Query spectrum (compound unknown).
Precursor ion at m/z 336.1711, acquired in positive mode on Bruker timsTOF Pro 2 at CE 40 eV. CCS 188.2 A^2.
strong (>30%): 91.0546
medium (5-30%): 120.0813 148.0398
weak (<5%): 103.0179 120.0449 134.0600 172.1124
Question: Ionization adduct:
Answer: [M+H]+
Question: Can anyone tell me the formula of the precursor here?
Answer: C20H22N3O2+
Question: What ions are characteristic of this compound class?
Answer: 91.0546 = benzyl/tropylium
Question: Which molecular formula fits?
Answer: C20H21N3O2
Question: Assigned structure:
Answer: NC(=O)c1ccc(C(=O)N2CC3(CCN3Cc3ccccc3)C2)cc1
